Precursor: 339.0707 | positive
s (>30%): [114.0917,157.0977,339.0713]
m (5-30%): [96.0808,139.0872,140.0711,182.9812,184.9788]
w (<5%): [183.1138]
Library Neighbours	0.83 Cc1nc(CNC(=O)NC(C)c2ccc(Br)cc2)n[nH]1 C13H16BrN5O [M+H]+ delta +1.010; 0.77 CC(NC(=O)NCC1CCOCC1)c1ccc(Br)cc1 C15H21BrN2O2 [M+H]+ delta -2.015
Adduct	[M+H]+
Neutral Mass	338.0630
Formula	C15H19BrN2O2
Rdbe	7
Smiles	CC(NC(=O)N1CC2CCC(C1)O2)c1ccc(Br)cc1
Instrument	Bruker timsTOF Pro 2
Collision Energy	20 eV
Ccs	173.0
